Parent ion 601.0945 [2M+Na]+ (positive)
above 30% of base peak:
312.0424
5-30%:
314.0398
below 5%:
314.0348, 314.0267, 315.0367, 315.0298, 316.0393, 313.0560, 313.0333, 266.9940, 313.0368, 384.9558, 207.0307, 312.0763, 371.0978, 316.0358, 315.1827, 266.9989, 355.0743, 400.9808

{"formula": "C12H16ClNO3S", "instrument": "Bruker timsTOF Pro 2", "collision_energy": "20/40/60 eV combined", "ccs": "232.7"}
